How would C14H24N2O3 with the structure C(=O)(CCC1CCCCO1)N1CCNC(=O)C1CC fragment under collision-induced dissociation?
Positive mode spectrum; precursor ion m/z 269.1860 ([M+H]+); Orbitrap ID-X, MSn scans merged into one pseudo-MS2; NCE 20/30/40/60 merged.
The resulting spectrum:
'269.187': 526 <C14H25N2O3+>, '184.133': 435 <C10H18NO2+>, '141.091': 1000 <C8H13O2+>, '123.080': 218 <C8H11O+>, '97.065': 284 <C6H9O+>, '95.085': 142 <C7H11+>,
'81.070': 292 <C6H9+>, '55.018': 195 <C3H3O+>
